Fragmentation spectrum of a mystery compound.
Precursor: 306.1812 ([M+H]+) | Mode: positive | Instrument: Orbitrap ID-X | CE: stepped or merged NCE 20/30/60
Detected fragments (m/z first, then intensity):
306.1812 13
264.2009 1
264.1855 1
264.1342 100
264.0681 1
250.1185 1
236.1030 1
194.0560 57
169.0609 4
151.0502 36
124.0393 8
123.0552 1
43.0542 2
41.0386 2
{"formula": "C16H23N3O3", "smiles": "CCCOc1ccnc2c1c(=O)n(CCC(C)C)c(=O)n2C"}
